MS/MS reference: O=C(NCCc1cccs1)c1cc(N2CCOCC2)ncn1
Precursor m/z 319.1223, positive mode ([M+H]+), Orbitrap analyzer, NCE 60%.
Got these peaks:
44.979 4
67.054 12
78.046 2
95.049 8
105.045 3 C6H5N2+
111.026 100 C6H7S+
137.071 70
221.104 4 C10H13N4O2+
